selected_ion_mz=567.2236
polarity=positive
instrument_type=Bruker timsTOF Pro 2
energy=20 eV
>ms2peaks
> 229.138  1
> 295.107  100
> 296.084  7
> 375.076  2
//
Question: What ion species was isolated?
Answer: [2M+Na]+
Question: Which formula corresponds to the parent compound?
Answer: C15H16N2O3
